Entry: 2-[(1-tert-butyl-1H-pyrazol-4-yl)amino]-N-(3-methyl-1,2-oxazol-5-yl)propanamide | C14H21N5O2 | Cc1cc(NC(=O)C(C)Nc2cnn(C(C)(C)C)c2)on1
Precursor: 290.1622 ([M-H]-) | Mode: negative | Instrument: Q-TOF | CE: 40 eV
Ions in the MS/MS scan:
**> 30 %** 97.042 [C4H5N2O-] 107.049 108.057 [C5H6N3-] 164.119 [C9H14N3-]
**5–30 %** 65.999 [C3NO-] 81.034 192.066 209.140 [C10H17N4O-]
CCS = 177.1
